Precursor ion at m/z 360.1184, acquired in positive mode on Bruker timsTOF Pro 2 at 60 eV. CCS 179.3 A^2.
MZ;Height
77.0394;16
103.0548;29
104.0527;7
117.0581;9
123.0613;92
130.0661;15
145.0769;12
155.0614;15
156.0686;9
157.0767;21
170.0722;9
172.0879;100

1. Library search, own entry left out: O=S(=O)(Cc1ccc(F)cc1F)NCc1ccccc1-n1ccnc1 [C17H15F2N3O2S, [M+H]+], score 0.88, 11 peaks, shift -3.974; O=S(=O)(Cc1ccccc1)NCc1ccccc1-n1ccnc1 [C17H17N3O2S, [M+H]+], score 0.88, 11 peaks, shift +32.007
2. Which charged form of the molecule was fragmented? [M+H]+
3. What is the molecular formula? C18H18FN3O2S
4. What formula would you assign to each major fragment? 156.0686 C10H8N2+, 123.0613 C8H8F+
5. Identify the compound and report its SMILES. S(=O)(=O)(Cc1ccc(C)cc1F)NCc1ccccc1-n1ccnc1
6. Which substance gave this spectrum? 1-(2-fluoro-4-methylphenyl)-N-{[2-(1H-imidazol-1-yl)phenyl]methyl}methanesulfonamide
